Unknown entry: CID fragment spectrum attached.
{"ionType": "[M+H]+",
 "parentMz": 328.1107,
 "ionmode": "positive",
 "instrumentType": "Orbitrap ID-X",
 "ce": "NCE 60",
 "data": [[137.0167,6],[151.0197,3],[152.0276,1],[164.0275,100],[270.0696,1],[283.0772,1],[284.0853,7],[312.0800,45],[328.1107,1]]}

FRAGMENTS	312.0800 C16H14N3O2S+; 284.0853 C15H14N3OS+; 164.0275 C7H6N3S+; 137.0167 C6H5N2S+
FORMULA	C17H17N3O2S
RDBE	11
SMILES	COc1cc2c(cc1OC)CCN(c1nc3cnccc3s1)C2
